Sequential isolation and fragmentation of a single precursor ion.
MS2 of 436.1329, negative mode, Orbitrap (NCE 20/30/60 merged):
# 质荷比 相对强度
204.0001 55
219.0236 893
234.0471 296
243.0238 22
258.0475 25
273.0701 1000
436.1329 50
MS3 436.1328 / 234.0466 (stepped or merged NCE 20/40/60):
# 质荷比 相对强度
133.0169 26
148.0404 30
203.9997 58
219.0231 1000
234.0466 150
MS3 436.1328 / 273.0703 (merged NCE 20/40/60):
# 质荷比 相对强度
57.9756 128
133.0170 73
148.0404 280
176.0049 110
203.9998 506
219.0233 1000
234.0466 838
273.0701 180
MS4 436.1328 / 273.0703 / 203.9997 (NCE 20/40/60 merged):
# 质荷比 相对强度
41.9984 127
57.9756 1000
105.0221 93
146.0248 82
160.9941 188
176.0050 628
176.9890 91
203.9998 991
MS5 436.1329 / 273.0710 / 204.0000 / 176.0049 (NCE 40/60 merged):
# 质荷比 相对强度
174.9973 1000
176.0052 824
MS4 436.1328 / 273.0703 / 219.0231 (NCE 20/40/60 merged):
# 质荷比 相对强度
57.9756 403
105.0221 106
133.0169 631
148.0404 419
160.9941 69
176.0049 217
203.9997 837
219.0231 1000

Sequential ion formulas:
C23H22N3O4S-, minus C9H9NO2 gives C14H13N2O2S-, minus C4H6 gives C10H7N2O2S-
Which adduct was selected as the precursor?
[M-H]-
What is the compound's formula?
C23H23N3O4S
Structure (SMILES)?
CCOc1ccccc1NC(=O)Cc1csc2nc(-c3ccc(OC)c(OC)c3)cn12
Name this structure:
2-[6-(3,4-DIMETHOXYPHENYL)IMIDAZO[2,1-B][1,3]THIAZOL-3-YL]-N-(2-ETHOXYPHENYL)ACETAMIDE
